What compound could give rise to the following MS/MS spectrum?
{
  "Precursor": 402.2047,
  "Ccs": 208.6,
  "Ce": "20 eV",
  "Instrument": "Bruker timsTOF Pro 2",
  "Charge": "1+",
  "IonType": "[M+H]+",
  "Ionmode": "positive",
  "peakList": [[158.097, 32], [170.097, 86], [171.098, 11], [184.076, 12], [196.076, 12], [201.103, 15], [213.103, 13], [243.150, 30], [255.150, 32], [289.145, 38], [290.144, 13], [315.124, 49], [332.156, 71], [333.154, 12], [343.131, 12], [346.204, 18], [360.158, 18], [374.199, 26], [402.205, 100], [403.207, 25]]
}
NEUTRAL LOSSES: C3H6 (propene) to 360.158
FORMULA: C22H23N7O
SMILES: c1(C)c(C(=O)NC(C)C)nnn1-c1cccc2c1CCN(c1ccc(C#N)cn1)C2
